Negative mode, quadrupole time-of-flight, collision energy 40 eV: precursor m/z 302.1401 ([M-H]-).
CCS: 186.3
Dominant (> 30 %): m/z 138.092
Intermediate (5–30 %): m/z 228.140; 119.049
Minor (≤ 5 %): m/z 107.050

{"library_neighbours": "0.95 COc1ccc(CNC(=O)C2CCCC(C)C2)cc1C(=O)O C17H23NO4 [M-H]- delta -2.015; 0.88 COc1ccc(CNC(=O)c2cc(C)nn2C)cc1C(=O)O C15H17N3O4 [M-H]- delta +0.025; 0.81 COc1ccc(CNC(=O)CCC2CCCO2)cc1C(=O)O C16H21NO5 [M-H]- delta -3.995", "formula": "C17H21NO4", "fragments": "228.140 C15H18NO-; 138.092 C8H12NO-; 119.049 C8H7O-", "smiles": "COc1ccc(CNC(=O)C2C3CCCCC32)cc1C(=O)O"}
